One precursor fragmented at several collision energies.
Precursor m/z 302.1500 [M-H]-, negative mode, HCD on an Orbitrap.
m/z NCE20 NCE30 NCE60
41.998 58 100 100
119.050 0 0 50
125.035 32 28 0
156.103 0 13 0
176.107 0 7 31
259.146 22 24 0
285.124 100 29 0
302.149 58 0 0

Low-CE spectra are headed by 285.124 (C16H17N2O3-); high-CE spectra are headed by 41.998 (CNO-).
So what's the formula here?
C16H21N3O3
Inferred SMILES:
NC(=O)NC1(C(=O)N2CCC(c3ccc(O)cc3)CC2)CC1
